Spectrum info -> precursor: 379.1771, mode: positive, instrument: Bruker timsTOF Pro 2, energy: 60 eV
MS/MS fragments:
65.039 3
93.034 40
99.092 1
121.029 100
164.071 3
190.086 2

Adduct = [M+H]+
Formula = C21H22N4O3
Groups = amide; phenol; tertiary amine; benzene ring; piperazine
Smiles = N1(Cc2nnc(-c3ccccc3C)o2)CCN(C(=O)c2cccc(O)c2)CC1
